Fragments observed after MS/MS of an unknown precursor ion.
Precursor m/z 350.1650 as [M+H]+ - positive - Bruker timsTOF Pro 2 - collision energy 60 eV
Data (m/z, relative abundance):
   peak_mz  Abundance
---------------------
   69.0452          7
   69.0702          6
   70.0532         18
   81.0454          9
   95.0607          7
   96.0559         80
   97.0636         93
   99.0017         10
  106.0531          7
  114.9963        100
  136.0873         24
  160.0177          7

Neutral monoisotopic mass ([M+H]+): 350.1650 - 1.0073 = 349.1577 Da
Elemental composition C16H23N5O2S (+1.4 ppm, RDBE 8), picked from 52 formulas within 10 ppm.
Interpretation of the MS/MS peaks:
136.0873 C7H10N3+, loss of C9H14N2O2S
114.9963 C3H3N2OS+, loss of C13H21N3O
99.0017 C3H3N2S+, loss of C13H21N3O2
96.0559 C4H6N3+, loss of C12H18N2O2S
81.0454 C4H5N2+, loss of C12H19N3O2S
Substructures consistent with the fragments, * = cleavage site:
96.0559 *Nc1cnn(*)c1C
81.0454 *c1cnn(*)c1C
What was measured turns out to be Cc1c(NS(=O)(=O)c2ccnn2C2CCC2)cnn1C1CCCC1, i.e. C16H23N5O2S.
